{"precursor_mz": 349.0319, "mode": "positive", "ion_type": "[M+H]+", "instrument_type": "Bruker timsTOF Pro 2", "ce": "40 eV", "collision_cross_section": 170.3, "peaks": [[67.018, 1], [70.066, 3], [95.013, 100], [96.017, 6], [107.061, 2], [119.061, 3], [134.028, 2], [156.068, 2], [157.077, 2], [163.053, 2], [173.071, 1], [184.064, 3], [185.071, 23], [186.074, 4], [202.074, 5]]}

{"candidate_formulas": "C23H8O2S (+0.4 ppm), C15H12N2O4S2 (+2.2 ppm), C14H8F4O6 (-3.1 ppm), C14H8N2O9 (+4.7 ppm), C9H15Cl2FN4O3S (+5.8 ppm); 141 CHNOPSFCl formulas within 10 ppm", "formula": "C15H12N2O4S2", "rdbe": "11", "name": "N-[2-(thiophene-2-sulfonamido)phenyl]furan-3-carboxamide", "smiles": "O=C(Nc1ccccc1NS(=O)(=O)c1cccs1)c1ccoc1"}
